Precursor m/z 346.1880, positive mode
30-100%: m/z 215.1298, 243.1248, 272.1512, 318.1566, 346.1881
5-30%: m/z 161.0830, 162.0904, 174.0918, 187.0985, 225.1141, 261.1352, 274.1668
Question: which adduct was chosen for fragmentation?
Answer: [M+H]+
Question: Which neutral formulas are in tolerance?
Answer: C17H23N5O3 (+1.8 ppm), C14H27ClF3N3O (+3.6 ppm), C10H28FN7OS2 (+7.7 ppm), C22H23N3O (-9.8 ppm); 37 CHNOPSFCl formulas within 10 ppm
Question: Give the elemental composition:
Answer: C17H23N5O3
Question: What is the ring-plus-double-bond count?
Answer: 9
Question: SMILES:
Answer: CCOC(=O)CNC(=O)C1CCN(c2ccnc3c2cnn3C)CC1
Question: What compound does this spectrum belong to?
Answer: ethyl 2-[(1-{1-methyl-1H-pyrazolo[3,4-b]pyridin-4-yl}piperidin-4-yl)formamido]acetate
Question: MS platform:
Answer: Bruker timsTOF Pro 2
Question: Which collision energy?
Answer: 40 eV
Question: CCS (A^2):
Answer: 182.9
